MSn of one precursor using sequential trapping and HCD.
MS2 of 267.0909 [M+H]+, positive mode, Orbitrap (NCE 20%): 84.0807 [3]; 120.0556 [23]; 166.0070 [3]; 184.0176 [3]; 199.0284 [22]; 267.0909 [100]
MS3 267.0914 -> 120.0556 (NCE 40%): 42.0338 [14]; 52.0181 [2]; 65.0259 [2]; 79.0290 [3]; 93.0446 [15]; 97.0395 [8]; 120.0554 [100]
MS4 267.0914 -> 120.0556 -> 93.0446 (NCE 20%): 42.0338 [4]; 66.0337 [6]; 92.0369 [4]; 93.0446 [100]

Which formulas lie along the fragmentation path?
C11H15N4O2S+ -(C5H9NO2S)-> C6H6N3+ -(CHN)-> C5H5N2+
1. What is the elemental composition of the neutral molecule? C11H14N4O2S
2. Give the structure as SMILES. CCC1CC1NS(=O)(=O)c1cnc2cccnn12
